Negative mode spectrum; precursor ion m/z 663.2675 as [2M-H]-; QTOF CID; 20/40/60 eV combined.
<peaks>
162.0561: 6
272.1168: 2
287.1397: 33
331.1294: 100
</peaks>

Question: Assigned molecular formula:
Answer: C17H20N2O5
Question: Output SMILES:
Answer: CC1Oc2c(cccc2C(=O)N2CC(C(=O)O)CCC2C)NC1=O
